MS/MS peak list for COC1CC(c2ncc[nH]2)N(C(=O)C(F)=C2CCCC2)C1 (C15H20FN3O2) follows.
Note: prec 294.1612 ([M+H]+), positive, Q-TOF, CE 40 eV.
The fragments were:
    Peak m/z    Rel. Int.
     127.056          545
     119.061          999
     105.070           33
      99.061           59
      97.045           42
      95.061           53
      79.055          187
      78.035           41
      77.039           85
